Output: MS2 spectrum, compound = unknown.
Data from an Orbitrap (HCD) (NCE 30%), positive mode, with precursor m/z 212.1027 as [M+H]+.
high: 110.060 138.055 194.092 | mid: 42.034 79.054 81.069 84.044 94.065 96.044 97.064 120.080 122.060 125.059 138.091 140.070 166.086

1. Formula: C9H13N3O3
2. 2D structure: Cn1cc(C2OCCCC2C(=O)O)nn1
